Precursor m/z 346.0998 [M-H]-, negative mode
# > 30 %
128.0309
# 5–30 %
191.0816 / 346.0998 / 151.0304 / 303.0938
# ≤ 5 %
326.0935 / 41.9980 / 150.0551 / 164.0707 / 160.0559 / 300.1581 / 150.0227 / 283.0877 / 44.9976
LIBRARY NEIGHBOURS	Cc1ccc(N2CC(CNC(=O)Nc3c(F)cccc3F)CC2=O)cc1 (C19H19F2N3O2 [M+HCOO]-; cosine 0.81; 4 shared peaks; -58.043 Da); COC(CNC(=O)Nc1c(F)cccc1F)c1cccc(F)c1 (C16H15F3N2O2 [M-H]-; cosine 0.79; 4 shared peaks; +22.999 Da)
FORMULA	C17H15F2N3O3
DIAGNOSTIC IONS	41.9980 = cyanate
SMILES	Cc1noc(C)c1-c1ccc(CNC(=O)Nc2c(F)cccc2F)o1
INSTRUMENT	Orbitrap ID-X
COLLISION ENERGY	20% (normalized)
